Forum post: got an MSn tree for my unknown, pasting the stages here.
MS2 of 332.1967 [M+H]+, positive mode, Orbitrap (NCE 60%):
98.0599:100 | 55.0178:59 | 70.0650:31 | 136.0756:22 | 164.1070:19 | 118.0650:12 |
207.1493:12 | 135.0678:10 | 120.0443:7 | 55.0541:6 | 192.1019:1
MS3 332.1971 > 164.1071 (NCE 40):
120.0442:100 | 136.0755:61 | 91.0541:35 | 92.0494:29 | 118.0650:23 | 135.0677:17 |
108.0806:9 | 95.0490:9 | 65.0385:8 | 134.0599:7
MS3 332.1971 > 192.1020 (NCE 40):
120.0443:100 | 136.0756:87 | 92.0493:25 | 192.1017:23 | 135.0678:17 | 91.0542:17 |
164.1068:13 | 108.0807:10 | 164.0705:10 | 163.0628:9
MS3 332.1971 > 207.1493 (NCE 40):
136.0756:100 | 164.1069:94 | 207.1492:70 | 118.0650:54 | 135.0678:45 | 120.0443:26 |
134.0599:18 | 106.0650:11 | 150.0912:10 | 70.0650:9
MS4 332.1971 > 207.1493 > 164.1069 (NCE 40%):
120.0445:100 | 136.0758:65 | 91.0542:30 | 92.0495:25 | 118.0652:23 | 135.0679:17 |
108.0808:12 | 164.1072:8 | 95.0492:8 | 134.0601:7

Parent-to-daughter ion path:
C18H26N3O3+ -(C8H12N2O2)-> C10H14NO+
C18H26N3O3+ -(C6H7NO2)-> C12H19N2O+ -(C2H5N)-> C10H14NO+
FORMULA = C18H25N3O3
SMILES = C1CN(C(=O)C2CCCC(=O)N2)CCN1c1ccccc1OCC
